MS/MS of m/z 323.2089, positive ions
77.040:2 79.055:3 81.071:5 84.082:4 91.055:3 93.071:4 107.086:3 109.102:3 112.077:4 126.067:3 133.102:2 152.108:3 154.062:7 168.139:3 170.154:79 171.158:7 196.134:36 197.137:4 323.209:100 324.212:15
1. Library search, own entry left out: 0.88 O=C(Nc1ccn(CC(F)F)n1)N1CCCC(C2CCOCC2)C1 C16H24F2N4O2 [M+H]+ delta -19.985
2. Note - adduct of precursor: [M+H]+
3. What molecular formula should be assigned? C16H26N4O3
4. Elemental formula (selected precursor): C16H27N4O3+
5. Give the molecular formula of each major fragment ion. 196.134 C11H18NO2+; 170.154 C10H20NO+; 154.062 C6H8N3O2+
6. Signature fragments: 84.082 = tetrahydropyridinium (piperidine type)
7. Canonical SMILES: O1CCC(C2CCCN(C(=O)Nc3cn(C)nc3OC)C2)CC1
8. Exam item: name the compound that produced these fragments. N-(3-methoxy-1-methyl-1H-pyrazol-4-yl)-3-(oxan-4-yl)piperidine-1-carboxamide
9. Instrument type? Bruker timsTOF Pro 2
10. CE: 20/40/60 eV combined
